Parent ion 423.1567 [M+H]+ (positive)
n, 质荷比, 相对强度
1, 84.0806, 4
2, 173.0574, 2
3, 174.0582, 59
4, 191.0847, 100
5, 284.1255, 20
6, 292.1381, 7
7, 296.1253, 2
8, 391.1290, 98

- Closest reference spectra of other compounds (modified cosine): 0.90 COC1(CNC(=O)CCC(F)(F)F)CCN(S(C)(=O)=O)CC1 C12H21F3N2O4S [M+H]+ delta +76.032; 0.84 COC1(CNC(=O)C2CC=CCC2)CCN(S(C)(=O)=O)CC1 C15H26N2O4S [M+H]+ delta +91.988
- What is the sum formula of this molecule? C18H25F3N2O4S
- Parent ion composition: C18H26F3N2O4S+
- Telltale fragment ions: 84.0806 = tetrahydropyridinium (piperidine type)
- Structural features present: amide, methoxy, sulfonamide, benzene ring, piperidine, trifluoromethyl
- Any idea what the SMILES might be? COC1(CNC(=O)CCc2ccc(C(F)(F)F)cc2)CCN(S(C)(=O)=O)CC1
- Instrument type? Orbitrap ID-X
- CE: NCE 20%
